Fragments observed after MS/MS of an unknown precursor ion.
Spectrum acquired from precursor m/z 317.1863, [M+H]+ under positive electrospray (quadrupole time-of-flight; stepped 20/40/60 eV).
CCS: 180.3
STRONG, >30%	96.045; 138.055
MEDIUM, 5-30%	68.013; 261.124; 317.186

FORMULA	C18H24N2O3
SMILES	CCc1noc(C)c1C(=O)Nc1cc(C(C)(C)C)ccc1OC
NAME	N-(5-tert-butyl-2-methoxyphenyl)-3-ethyl-5-methyl-1,2-oxazole-4-carboxamide
